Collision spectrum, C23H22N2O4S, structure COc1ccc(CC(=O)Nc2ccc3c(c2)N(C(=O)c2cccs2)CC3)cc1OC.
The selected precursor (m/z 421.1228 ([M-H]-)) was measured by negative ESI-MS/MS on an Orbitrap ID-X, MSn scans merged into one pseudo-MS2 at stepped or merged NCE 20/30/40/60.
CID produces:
41.0031	7	C2HO-
82.9960	11	C4H3S-
93.0346	45	C6H5O-
121.0295	100	C7H5O2-
136.0522	46	C8H8O2-
159.0562	11	C9H7N2O-
302.0308	6
421.1227	24	C23H21N2O4S-
